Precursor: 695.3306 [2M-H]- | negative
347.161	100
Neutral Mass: 348.1685
Formula: C18H24N2O5
Instrument: Bruker timsTOF Pro 2
Collision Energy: 40 eV
Ccs: 254.7
